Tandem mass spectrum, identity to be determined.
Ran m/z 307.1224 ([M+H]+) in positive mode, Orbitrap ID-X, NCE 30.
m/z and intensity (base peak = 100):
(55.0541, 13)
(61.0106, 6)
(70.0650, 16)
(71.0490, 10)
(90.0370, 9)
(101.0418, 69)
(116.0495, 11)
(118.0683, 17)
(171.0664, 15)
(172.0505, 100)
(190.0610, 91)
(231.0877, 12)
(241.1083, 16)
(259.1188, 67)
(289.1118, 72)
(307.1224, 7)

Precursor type [M+H]+; M(neutral) = 307.1224 - 1.0073 = 306.1151 Da.
Within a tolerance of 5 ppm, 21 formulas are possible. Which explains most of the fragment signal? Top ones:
C14H18N4O2S +0.3 ppm, 100%
C11H22ClF3N2S +2.3 ppm, 38%
C9H21F3N4S2 -2.8 ppm, 28%
C9H19ClN8S +3.0 ppm, 44%
Note: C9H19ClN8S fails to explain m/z 289.1118, but C14H18N4O2S accounts for it as C14H17N4OS+.
Final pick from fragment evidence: C14H18N4O2S, at +0.3 ppm, RDBE 8.
So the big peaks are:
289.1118 C14H17N4OS+, loss of water (H2O)
259.1188 C13H15N4O2+, loss of methanethiol (CH4S)
241.1083 C13H13N4O+, loss of CH6OS
172.0505 C9H6N3O+, loss of C5H13NOS
118.0683 C5H12NS+, loss of C9H7N3O2
101.0418 C5H9S+, loss of C9H10N4O2
70.0650 C4H8N+, loss of C10H11N3O2S
Structural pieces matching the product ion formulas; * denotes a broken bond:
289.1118 *CC(CCSC)NC(=O)c1cc(-c2ccccn2)n[nH]1
259.1188 *CCC(CO)NC(=O)c1cc(-c2ccccn2)n[nH]1
241.1083 *CCC(C*)NC(=O)c1cc(-c2ccccn2)n[nH]1
172.0505 *C(=O)c1cc(-c2ccccn2)n[nH]1
Identified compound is N-)1-hydroxy-4-(methylsulfanyl)butan-2-yl(-3-(pyridin-2-yl)-1H-pyrazole-5-carboxamide; C14H18N4O2S; CSCCC(CO)NC(=O)c1cc(-c2ccccn2)n[nH]1
